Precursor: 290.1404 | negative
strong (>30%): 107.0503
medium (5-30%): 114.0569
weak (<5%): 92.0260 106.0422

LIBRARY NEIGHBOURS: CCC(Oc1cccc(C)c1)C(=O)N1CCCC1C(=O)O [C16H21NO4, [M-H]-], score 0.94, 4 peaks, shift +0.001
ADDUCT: [M-H]-
NEUTRAL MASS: 291.1471
CANDIDATE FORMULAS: C9H21N7O2S (-0.2 ppm), C13H22FNO5 (-1.8 ppm), C16H21NO4 (+2.1 ppm); 17 CHNOPSFCl formulas within 10 ppm
FORMULA: C16H21NO4
NAME: 1-[4-(3-methylphenoxy)butanoyl]pyrrolidine-3-carboxylic acid
SMILES: OC(=O)C1CCN(C(=O)CCCOc2cccc(C)c2)C1
INSTRUMENT: Bruker timsTOF Pro 2
COLLISION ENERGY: 40 eV
CCS: 171.1
